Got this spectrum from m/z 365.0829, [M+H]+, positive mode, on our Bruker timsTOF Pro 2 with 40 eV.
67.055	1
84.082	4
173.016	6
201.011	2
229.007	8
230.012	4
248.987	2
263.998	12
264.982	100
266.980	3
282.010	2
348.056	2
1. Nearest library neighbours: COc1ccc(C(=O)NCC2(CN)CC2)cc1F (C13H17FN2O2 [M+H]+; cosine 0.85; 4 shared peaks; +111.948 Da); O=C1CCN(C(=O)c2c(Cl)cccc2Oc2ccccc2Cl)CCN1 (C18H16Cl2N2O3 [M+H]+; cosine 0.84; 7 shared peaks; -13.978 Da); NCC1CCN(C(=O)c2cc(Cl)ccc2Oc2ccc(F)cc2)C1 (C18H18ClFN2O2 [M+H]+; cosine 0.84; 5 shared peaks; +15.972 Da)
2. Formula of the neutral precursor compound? C18H18Cl2N2O2
3. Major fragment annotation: 264.982 C13H7Cl2O2+, 263.998 C13H8Cl2NO+, 229.007 C13H6ClO2+, 173.016 C11H6Cl+, 84.082 C5H10N+
4. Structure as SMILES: NCC(NC(=O)c1c(Cl)cccc1Oc1ccccc1Cl)C1CC1
